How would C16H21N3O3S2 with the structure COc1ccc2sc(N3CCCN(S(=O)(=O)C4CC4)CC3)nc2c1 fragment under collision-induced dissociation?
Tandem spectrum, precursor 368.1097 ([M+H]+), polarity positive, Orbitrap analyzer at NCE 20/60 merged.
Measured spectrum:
68.049 72
69.057 22
82.065 111
83.073 211
165.024 22
166.032 61
179.040 41
180.035 43
181.043 120
192.048 41
193.043 25
194.051 47
195.059 58
205.043 27
207.059 127
219.059 44
220.067 36
368.109 999
